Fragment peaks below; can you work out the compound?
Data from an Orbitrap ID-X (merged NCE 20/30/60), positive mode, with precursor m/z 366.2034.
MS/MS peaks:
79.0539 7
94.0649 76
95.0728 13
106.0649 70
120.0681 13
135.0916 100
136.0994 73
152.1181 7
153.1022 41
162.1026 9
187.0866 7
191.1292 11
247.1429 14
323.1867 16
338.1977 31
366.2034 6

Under [M+H]+, neutral M equals 366.2034 - 1.0073 = 365.1961 Da.
Got 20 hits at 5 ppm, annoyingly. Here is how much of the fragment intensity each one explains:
C19H31N3S2 +0.5 ppm, 85%
C19H23N7O -0.8 ppm, 100%
C11H27N9O3S +1.0 ppm, 82%
C18H27N3O5 +2.9 ppm, 85%
C16H24FN7O2 -3.9 ppm, 100%
Coverage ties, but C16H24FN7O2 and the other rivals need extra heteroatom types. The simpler C19H23N7O is right (-0.8 ppm; RDBE 12).
So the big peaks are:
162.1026 C9H12N3+, loss of C10H12N4O
152.1181 C8H14N3+, loss of C11H10N4O
136.0994 C8H12N2+, loss of C11H12N5O
135.0916 C8H11N2+, loss of C11H13N5O
120.0681 C7H8N2+, loss of C12H16N5O
106.0649 C7H8N+, loss of C12H16N6O
94.0649 C6H8N+, loss of C13H16N6O
All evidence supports C19H23N7O with the connectivity Cc1nnnn1C(Cc1ccccc1)C(=O)NCc1cccc(N(C)C)n1.
